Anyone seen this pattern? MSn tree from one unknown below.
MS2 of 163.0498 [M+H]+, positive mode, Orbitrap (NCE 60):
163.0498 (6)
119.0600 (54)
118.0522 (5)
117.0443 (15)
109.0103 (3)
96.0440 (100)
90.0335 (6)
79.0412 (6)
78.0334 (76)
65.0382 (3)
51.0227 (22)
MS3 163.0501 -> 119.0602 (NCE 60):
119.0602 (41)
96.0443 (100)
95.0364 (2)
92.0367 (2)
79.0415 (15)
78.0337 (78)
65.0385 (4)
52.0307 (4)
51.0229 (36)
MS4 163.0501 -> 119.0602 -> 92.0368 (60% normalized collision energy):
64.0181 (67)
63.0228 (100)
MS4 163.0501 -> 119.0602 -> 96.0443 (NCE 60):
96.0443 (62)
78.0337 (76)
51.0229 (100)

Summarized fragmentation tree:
C8H7N2O2+ -(CO2)-> C7H7N2+ -(C2H3)-> C5H4N2+
formula	C8H6N2O2
smiles	O=C(O)c1cccc2nccn12
